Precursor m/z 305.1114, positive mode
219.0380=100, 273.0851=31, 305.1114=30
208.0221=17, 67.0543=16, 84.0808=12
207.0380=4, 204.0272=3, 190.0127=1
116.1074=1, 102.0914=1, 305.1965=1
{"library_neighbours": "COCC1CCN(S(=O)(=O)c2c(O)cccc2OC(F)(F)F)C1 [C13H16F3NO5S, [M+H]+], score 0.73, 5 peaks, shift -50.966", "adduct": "[M+H]+", "candidate_formulas": "C13H15F3N2O3 (+2.1 ppm), C10H17ClN6O3 (-3.1 ppm), C11H20F3O4P (-3.3 ppm), C17H18FO2P (+4.2 ppm); 23 CHNOPSFCl formulas within 5 ppm", "formula": "C13H15F3N2O3", "fragments": "273.0851 C12H12F3N2O2+, 219.0380 C8H6F3N2O2+, 67.0543 C5H7+", "smiles": "COC1CCN(C(=O)c2cc(C(F)(F)F)c[nH]c2=O)CC1", "instrument": "Orbitrap ID-X", "collision_energy": "NCE 20%"}
